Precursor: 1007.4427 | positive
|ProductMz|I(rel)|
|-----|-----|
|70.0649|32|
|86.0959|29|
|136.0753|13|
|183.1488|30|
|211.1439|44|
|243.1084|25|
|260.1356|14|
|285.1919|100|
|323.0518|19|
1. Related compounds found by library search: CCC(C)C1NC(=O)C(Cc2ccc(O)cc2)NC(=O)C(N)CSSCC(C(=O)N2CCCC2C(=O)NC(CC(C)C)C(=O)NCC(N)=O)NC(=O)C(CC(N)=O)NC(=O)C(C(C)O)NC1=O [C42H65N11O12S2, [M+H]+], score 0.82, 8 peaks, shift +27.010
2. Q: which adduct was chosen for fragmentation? [M+H]+
3. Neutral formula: C43H66N12O12S2
4. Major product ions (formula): 285.1919 C13H25N4O3+, 86.0959 C5H12N+, 70.0649 C4H8N+
5. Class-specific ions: 136.0753 = tyrosine immonium; 86.0959 = leucine/isoleucine immonium; 70.0649 = pyrrolinium (proline/pyrrolidine immonium)
6. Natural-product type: Amino acids and Peptides / Oligopeptides
7. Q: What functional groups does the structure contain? amide; lactam; phenol; primary amine; benzene ring; pyrrolidine
8. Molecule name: oxystin
9. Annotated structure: C1(CCC(N)=O)NC(=O)C(C(C)CC)NC(=O)C(Cc2ccc(O)cc2)NC(=O)C(N)CSSCC(C(=O)N2CCCC2C(=O)NC(CC(C)C)C(=O)NCC(N)=O)NC(=O)C(CC(N)=O)NC1=O
10. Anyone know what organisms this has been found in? Oxystelma esculentum
11. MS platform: Orbitrap ID-X
12. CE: NCE 30%
